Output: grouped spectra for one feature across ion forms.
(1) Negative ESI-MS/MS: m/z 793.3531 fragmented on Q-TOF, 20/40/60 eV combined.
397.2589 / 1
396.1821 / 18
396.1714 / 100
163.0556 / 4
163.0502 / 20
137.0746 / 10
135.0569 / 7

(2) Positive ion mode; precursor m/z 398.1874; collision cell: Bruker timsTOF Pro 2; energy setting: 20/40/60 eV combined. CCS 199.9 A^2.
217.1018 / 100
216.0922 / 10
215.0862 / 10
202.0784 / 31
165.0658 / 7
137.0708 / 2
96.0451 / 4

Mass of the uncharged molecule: 397.1802 from 793.3531 as [2M-H]-, 397.1801 from 398.1874 as [M+H]+.
Best-fit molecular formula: C25H23N3O2. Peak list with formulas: from the [2M-H]- precursor, 396.1714 C25H22N3O2-, 163.0502 C8H7N2O2-, 135.0569 C7H7N2O-. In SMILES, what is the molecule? Cc1nc(C)c(CC(=O)NC(c2ccccc2)c2cccc3ccccc23)c(=O)[nH]1.
